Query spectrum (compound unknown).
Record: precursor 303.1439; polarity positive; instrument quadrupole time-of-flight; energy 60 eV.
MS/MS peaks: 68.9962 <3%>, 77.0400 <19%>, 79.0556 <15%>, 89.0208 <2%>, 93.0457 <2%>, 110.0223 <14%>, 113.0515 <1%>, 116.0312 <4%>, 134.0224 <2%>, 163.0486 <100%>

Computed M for [M+H]+: 303.1439 - 1.0073 = 302.1366
Tolerance 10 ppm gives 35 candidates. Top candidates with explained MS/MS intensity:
C9H19N8O2P -0.8 ppm, 100%
C13H17F3N4O +3.9 ppm, 100%
C15H18N4O3 -4.2 ppm, 99%
Both C13H17F3N4O and C9H19N8O2P annotate the same product ions, yet the formula is C13H17F3N4O (+3.9 ppm, RDBE 6).
With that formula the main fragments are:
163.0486 C6H6F3N2+, loss of C7H12N2O
116.0312 C5H4F2N+, loss of C8H14FN3O
Candidate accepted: C(NC(=O)C1CC(N)C2CC12)c1cc(C(F)(F)F)n(C)n1, C13H17F3N4O.
